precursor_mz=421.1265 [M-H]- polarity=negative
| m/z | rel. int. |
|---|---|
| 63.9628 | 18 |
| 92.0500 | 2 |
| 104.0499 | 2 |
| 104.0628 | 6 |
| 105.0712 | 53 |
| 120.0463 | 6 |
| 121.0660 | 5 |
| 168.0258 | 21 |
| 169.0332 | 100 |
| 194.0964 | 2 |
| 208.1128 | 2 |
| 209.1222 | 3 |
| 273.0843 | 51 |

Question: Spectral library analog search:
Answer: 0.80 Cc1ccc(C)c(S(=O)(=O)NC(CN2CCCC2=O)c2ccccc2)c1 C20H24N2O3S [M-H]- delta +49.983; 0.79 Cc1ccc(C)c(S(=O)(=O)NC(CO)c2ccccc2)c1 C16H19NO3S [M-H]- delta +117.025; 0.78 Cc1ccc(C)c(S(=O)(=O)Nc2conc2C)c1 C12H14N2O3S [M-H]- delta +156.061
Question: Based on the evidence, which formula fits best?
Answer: C20H26N2O4S2
Question: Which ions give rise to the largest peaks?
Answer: 169.0332 C8H9O2S-; 168.0258 C8H8O2S-; 105.0712 C8H9-; 104.0628 C8H8-; 63.9628 O2S-
Question: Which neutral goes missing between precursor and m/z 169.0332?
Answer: C12H16N2O2S
Question: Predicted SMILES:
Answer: Cc1ccc(S(=O)(=O)Nc2cc(S(=O)(=O)N3CCCCC3)ccc2C)c(C)c1
Question: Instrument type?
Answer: Bruker timsTOF Pro 2
Question: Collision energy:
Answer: 60 eV
Question: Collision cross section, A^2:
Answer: 195.1
